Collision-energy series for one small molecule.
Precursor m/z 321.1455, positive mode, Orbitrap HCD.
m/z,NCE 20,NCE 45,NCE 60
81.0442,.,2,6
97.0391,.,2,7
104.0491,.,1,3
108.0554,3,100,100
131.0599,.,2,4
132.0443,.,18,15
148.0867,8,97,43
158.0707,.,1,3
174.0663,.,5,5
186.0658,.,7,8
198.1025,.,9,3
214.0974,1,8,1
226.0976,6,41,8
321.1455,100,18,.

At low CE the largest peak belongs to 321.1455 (C17H17N6O+); by high CE, 108.0554 (C5H6N3+) is largest.
Adduct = [M+H]+
Fragments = 226.0976 C13H12N3O+; 148.0867 C8H10N3+; 132.0443 C8H6NO+; 108.0554 C5H6N3+
Formula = C17H16N6O
Smiles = O=c1ccc(-c2ccncc2)nn1CC1CN(c2ncccn2)C1
